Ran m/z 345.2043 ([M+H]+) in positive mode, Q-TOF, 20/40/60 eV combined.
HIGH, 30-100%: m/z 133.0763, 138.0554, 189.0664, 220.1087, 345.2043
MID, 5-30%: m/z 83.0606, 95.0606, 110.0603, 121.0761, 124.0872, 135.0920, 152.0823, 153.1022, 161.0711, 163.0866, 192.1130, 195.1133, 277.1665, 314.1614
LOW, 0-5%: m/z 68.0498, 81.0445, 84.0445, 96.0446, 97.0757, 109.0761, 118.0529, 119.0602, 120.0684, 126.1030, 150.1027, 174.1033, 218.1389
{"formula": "C17H24N6O2", "fragments": "220.1087 C11H14N3O2+, 195.1133 C10H15N2O2+, 189.0664 C10H9N2O2+, 161.0711 C9H9N2O+, 138.0554 C7H8NO2+, 133.0763 C8H9N2+, 124.0872 C6H10N3+, 95.0606 C5H7N2+", "smiles": "CN(CCn1cccn1)C(=O)C1CCC(=O)N(C)C1c1nccn1C"}
